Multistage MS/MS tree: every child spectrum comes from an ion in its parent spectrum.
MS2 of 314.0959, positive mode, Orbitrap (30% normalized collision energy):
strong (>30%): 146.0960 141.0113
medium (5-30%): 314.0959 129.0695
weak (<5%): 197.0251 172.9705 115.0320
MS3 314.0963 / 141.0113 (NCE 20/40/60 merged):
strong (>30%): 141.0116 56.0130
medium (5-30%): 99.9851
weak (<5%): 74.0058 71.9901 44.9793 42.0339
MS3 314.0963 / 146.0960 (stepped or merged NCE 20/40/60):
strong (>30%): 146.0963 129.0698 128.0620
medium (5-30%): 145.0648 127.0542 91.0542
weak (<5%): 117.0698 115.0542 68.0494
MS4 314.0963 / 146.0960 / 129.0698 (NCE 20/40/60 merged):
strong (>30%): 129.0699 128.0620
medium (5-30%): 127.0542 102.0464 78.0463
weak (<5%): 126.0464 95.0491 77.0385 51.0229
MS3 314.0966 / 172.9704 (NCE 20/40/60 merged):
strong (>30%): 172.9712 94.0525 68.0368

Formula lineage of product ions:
C16H16N3O2S+, minus C11H11NO gives C5H5N2OS+
C16H16N3O2S+, minus C6H4N2O2S gives C10H12N+, minus H3N gives C10H9+
ADDUCT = [M+H]+
FORMULA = C16H15N3O2S
SMILES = Cc1cc(N2C(=O)C3CCC(c4ccccc4)N3C2=O)sn1
